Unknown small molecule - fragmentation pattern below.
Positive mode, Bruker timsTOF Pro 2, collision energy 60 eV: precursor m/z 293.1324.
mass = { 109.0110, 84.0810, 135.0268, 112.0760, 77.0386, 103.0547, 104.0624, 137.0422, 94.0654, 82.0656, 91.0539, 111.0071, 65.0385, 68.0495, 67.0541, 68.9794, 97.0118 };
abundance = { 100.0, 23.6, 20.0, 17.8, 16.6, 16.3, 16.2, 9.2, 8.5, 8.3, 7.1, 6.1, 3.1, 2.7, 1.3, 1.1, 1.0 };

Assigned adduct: [M+H]+. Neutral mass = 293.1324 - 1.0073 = 292.1251 Da.
10 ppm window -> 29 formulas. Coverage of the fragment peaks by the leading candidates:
C8H20N8S2 -0.4 ppm, 74%
C12H21FN2O3S -1.9 ppm, 81%
C15H20N2O2S +2.0 ppm, 94%
C8H17FN8OS +7.2 ppm, 95%
Candidate C15H20N2O2S preferred (+2.0 ppm, RDBE 7); candidates such as C8H17FN8OS achieve the same coverage only with more heteroatom kinds.
Breaking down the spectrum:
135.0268 C8H7S+, loss of C7H14N2O2
112.0760 C6H10NO+, loss of C9H11NOS
109.0110 C6H5S+, loss of C9H16N2O2
84.0810 C5H10N+, loss of C10H11NO2S; tetrahydropyridinium (piperidine type)
77.0386 C6H5+, loss of C9H16N2O2S; phenyl
Substructures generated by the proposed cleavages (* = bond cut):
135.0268 *C(C)Sc1ccccc1
109.0110 *Sc1ccccc1
84.0810 *C1CCN(*)CC1
77.0386 *c1ccccc1
The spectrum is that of 1-[2-(phenylsulfanyl)propanoyl]piperidine-4-carboxamide, C15H20N2O2S, SMILES CC(Sc1ccccc1)C(=O)N1CCC(C(N)=O)CC1.
